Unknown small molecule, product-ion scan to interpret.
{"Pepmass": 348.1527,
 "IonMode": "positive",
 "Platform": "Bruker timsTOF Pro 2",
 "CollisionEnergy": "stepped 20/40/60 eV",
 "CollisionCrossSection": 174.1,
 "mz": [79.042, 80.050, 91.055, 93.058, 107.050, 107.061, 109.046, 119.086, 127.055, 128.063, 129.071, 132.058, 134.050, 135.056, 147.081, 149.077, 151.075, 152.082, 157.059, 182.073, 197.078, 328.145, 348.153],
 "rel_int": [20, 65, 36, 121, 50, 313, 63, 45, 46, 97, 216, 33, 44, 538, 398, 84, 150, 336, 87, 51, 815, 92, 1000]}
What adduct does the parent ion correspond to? [M+H]+
Predicted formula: C18H19F2N3O2
Deduced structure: N(Cc1ccncc1)C(=O)NC1CCCc2cc(OC(F)F)ccc21
Name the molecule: 3-[6-(difluoromethoxy)-1,2,3,4-tetrahydronaphthalen-1-yl]-1-[(pyridin-4-yl)methyl]urea
